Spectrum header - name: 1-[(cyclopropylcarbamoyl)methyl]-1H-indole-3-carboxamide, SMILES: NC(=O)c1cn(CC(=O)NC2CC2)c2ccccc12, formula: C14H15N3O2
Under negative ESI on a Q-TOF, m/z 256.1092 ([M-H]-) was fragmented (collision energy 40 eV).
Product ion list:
116.0509(20) = C8H6N-,128.0502(21) = C9H6N-,130.0665(100) = C9H8N-,159.0569(15) = C9H7N2O-,171.0554(6) = C10H7N2O-
